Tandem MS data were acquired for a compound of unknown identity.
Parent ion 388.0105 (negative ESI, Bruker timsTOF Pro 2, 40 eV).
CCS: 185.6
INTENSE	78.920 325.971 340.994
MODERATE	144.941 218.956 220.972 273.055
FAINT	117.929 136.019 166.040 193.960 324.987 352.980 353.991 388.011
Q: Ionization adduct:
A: [M-H]-
Q: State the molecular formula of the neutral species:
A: C17H13BrFN3O2
Q: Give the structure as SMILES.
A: c1(C(=O)Nc2cc(OC)ccc2F)cccc(-n2cc(Br)cn2)c1
